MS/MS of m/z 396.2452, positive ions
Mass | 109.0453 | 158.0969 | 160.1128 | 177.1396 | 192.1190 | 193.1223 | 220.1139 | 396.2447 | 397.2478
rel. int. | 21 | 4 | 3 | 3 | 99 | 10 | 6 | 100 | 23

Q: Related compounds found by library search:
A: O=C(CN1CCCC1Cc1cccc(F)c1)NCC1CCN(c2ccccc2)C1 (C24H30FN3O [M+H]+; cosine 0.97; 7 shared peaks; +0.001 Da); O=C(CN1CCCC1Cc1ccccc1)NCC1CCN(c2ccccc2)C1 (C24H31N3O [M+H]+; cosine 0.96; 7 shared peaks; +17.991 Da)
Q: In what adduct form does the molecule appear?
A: [M+H]+
Q: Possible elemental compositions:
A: C24H30FN3O (+1.6 ppm), C16H34FN5O3S (+3.2 ppm), C18H32F3N3O3 (-4.2 ppm), C21H34FN3OS (-6.9 ppm), C14H34ClN9S (+8.3 ppm); 37 CHNOPSFCl formulas within 10 ppm
Q: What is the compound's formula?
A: C24H30FN3O
Q: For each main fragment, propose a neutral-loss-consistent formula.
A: 220.1139 C13H15FNO+; 192.1190 C12H15FN+; 158.0969 C11H12N+; 109.0453 C7H6F+
Q: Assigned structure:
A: C1C(CNC(=O)CN2CCCC2Cc2ccc(F)cc2)CCN1c1ccccc1
Q: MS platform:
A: Bruker timsTOF Pro 2
Q: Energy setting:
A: stepped 20/40/60 eV
Q: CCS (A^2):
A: 191.9
